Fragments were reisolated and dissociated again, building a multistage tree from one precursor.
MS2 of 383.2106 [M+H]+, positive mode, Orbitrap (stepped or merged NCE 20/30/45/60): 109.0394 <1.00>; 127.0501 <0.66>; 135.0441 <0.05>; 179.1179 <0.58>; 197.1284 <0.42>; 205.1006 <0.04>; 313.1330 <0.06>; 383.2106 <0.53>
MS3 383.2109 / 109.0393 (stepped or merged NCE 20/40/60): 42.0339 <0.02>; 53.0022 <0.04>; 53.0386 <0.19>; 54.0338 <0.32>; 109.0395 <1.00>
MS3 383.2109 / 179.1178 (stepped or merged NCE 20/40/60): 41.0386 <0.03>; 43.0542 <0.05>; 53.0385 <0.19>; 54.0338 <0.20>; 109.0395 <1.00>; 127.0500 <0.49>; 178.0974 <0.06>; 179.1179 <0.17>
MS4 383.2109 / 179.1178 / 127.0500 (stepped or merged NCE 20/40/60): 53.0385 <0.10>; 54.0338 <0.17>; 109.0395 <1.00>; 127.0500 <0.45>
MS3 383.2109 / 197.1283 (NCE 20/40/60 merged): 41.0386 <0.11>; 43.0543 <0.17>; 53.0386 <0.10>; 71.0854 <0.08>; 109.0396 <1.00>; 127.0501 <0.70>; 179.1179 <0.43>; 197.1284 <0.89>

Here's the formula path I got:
C18H31N4O3S+, minus C13H26N2O2S gives C5H5N2O+
C18H31N4O3S+, minus C8H16N2O2S gives C10H15N2O+
- What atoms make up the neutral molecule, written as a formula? C18H30N4O3S
- Deduced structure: CCC(CC)n1nc(C(=O)N2CCN(C3CCS(=O)(=O)C3)CC2)cc1C
